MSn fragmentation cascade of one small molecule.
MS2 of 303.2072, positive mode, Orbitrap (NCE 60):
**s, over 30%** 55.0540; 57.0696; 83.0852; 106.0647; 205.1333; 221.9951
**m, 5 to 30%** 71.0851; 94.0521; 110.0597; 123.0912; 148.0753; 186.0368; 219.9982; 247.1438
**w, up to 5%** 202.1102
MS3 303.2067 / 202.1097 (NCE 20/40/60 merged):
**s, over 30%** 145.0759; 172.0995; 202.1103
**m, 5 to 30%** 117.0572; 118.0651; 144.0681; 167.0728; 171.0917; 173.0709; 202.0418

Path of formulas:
C18H27N2O2+, minus C6H13O gives C12H14N2O+
Adduct: [M+H]+
Formula: C18H26N2O2
Name: 3,3-dimethyl-N-[3-methyl-4-(2-oxopiperidin-1-yl)phenyl]butanamide
Smiles: N1(c2ccc(NC(=O)CC(C)(C)C)cc2C)CCCCC1=O
